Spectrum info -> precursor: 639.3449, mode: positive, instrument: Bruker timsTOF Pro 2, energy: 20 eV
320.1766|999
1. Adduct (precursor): [2M+H]+
2. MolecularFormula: C20H21N3O
